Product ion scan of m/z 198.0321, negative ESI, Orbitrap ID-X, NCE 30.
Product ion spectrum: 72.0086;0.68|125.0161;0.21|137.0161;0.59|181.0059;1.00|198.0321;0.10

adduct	[M-H]-
formula	C9H10ClNO2
precursor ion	C9H9ClNO2-
fragments	181.0059 C9H6ClO2-; 137.0161 C8H6Cl-; 125.0161 C7H6Cl-; 72.0086 C2H2NO2-
groups	carboxylic acid, primary amine, benzene ring, aryl chloride
smiles	O=C(O)C(N)Cc1ccc(Cl)cc1
name	Fenclonine
